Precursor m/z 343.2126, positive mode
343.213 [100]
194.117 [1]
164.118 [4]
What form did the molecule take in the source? [M+H]+. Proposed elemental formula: C19H26N4O2. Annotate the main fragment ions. 164.118 C9H14N3+. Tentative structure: c1c(OC)cc(OC)cc1N1CCCN(c2cc(C)nc(C)n2)CC1. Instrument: Orbitrap ID-X. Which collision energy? 20% (normalized).
